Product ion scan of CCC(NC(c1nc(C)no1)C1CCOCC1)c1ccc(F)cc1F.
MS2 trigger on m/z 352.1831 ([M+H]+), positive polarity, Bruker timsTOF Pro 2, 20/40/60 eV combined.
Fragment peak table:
97.066:3[C6H9O+] 114.092:8[C6H12NO+] 127.036:100[C7H5F2+] 155.067:33[C9H9F2+] 198.124:2[C9H16N3O2+] 268.152:12[C15H20F2NO+]
CCS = 176.5
